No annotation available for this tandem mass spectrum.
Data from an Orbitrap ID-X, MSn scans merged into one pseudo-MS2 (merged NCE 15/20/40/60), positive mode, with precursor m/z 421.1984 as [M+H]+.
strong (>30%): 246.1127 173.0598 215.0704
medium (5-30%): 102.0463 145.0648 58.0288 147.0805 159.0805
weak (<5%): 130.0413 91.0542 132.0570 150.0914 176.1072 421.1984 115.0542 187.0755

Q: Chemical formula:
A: C22H24N6O3
Q: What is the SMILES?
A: c1(OC)ccc(C2C(C(=O)NCc3nnnn3-c3ccccc3)CCC(=O)N2C)cc1
